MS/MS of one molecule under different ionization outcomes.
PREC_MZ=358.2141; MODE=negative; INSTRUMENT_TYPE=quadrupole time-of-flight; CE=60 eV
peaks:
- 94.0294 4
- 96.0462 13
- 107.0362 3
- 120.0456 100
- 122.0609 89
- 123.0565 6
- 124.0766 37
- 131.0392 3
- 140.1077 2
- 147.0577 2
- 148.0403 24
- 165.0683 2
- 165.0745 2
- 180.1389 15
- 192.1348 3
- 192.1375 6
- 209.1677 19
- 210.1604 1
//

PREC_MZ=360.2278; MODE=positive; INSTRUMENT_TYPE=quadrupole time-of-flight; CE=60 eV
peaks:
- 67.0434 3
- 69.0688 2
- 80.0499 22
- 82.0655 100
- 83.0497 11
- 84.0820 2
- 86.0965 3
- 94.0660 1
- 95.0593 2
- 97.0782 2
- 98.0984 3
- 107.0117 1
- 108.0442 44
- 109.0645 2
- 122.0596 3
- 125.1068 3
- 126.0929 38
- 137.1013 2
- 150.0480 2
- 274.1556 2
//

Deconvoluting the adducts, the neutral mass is 359.2214 from 358.2141 as [M-H]-, 359.2205 from 360.2278 as [M+H]+.
Q: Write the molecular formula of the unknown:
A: C20H29N3O3
Q: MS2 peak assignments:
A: from the [M+H]+ precursor, 126.0929 C7H12NO+; 108.0442 C6H6NO+; 83.0497 C5H7O+; 82.0655 C5H8N+; 80.0499 C5H6N+
Q: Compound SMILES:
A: O=C(CC1CCN(C(=O)CCc2ccc(=O)[nH]c2)CC1)NC1CCCC1
